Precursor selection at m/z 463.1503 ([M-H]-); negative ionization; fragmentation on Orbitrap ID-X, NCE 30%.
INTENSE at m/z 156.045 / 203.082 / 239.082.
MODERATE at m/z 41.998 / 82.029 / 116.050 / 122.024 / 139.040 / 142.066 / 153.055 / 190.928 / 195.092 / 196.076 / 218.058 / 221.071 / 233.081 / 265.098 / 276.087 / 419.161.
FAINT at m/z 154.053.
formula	C25H24N2O7
groups	carboxylic acid; amide; methoxy; benzene ring; indole
smiles	COc1cc(OC)c2c(C)c(CC(=O)NC(Cc3c[nH]c4ccccc34)C(=O)O)c(=O)oc2c1
name	EiM07-20344
